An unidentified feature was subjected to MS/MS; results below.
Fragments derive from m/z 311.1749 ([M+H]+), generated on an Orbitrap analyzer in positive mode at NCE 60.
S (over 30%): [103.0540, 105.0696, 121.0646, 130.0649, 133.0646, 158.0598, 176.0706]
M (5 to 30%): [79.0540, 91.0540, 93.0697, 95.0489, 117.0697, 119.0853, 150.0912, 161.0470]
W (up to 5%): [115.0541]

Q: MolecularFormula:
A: C19H22N2O2
Q: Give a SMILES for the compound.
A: Cc1cccc(CCNC(=O)N2CCc3ccc(O)cc3C2)c1
